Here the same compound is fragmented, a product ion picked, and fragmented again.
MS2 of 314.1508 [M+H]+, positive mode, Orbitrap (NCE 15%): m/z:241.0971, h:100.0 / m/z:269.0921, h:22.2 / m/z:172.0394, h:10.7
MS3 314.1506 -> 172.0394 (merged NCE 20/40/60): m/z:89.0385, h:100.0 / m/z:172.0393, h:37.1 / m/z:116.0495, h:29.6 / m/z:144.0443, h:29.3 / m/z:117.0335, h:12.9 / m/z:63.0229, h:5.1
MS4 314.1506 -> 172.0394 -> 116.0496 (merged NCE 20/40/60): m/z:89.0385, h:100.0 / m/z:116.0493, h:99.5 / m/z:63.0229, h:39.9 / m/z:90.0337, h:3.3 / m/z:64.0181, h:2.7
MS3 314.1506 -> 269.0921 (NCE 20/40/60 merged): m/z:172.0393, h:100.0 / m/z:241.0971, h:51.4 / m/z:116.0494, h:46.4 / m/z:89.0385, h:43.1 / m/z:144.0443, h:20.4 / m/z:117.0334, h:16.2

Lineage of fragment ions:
C17H20N3O3+ -(C7H14N2O)-> C10H6NO2+ -(C2O2)-> C8H6N+
C17H20N3O3+ -(C2H7N)-> C15H13N2O3+
Which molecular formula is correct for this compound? C17H19N3O3
Putative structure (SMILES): CN(C)C(=O)C1CCCN1C(=O)c1ocnc1-c1ccccc1
